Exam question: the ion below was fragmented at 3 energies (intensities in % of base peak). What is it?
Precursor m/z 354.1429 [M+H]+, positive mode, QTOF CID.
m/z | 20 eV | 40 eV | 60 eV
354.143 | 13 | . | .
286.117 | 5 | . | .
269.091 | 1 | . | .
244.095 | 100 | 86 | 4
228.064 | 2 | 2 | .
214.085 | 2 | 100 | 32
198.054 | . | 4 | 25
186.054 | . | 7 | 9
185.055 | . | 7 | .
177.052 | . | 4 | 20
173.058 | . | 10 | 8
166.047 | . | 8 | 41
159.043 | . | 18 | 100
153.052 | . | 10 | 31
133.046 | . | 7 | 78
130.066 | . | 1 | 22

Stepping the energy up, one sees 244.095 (C12H13F3NO+) lose its lead to 159.043 (C8H6F3+).
Major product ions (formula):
244.095 C12H13F3NO+; 214.085 C11H11F3N+; 198.054 C10H7F3N+; 177.052 C8H8F3O+; 159.043 C8H6F3+
What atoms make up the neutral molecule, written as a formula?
C17H18F3N3O2
Structure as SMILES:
FC(F)(F)c1cccc(C2CN(Cc3noc(C4CC4)n3)CCO2)c1
